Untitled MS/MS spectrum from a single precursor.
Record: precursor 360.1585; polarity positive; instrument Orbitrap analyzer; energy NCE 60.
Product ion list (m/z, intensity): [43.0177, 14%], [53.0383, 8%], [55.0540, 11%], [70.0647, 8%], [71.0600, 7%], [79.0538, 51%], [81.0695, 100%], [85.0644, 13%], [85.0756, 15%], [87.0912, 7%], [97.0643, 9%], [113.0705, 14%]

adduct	[M+H]+
formula	C15H25N3O5S
name	N-cyclopropyl-2-{4-[(oxan-2-yl)methanesulfonyl]piperazin-1-yl}-2-oxoacetamide
smiles	O=C(NC1CC1)C(=O)N1CCN(S(=O)(=O)CC2CCCCO2)CC1
